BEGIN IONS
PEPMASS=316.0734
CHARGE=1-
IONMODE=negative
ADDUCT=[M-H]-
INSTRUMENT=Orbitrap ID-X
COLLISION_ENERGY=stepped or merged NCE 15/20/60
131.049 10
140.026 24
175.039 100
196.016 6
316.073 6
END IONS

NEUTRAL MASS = 317.0819
CANDIDATE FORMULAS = C9H21FN3O2PS2 (+3.1 ppm), C10H21ClNO6P (+3.7 ppm), C17H16ClNO3 (-3.8 ppm), C14H15F3NO2P (+4.5 ppm); 31 CHNOPSFCl formulas within 5 ppm
FORMULA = C17H16ClNO3
GROUPS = carboxylic acid; ketone; aniline nitrogen; benzene ring; aryl chloride
SMILES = c1ccc(Cl)c(C)c1NC(CC(=O)c1ccccc1)C(=O)O
